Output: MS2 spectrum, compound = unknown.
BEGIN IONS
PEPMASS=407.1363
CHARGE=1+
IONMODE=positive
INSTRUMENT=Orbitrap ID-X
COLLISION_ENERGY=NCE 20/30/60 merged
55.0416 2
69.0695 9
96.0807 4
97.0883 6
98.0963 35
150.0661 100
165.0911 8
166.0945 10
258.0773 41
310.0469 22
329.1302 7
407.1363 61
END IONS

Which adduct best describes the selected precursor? [M+H]+. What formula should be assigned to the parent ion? C16H22F3N4O3S+. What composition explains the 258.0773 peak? C9H15F3NO2S+. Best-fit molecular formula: C16H21F3N4O3S. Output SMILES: Cc1cn2nc(OCC3CCN(S(=O)(=O)CCC(F)(F)F)CC3)ccc2n1.
